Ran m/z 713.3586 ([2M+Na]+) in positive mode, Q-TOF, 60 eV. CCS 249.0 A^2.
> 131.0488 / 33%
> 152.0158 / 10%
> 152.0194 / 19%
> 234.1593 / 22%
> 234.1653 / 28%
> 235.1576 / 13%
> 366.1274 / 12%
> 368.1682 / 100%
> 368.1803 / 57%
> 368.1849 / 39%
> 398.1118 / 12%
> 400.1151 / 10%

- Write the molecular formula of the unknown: C19H24FN3O2
- Give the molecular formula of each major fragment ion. 234.1593 C13H20N3O+, 131.0488 C9H7O+
- Which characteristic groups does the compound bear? amide; benzene ring; piperidine; pyrazole; aryl fluoride
- Top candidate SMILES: Cc1cc(C2CCCN(C(=O)CCCOc3cccc(F)c3)C2)n[nH]1
